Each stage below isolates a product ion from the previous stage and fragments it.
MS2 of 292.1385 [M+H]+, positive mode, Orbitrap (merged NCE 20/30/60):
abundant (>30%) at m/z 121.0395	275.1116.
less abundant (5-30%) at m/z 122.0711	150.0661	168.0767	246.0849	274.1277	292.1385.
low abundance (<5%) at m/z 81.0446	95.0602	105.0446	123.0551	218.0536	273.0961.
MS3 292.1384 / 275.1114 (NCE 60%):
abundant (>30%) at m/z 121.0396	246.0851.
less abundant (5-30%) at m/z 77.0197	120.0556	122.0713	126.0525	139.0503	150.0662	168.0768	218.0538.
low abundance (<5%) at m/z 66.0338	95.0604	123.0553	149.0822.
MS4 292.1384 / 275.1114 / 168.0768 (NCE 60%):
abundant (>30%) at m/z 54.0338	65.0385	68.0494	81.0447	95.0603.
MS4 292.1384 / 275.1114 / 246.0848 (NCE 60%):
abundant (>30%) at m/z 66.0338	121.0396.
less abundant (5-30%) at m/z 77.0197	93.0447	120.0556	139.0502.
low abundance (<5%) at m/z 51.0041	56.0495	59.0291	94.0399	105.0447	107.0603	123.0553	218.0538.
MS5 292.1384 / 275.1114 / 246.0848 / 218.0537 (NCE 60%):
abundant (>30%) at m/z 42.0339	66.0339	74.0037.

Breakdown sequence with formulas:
C11H17F3N5O+, minus H3N gives C11H14F3N4O+, minus CH3N gives C10H11F3N3O+, minus C2H4 gives C8H7F3N3O+
formula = C11H16F3N5O
smiles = NCCC(NC(=O)c1n[nH]c2c1CNCC2)C(F)(F)F
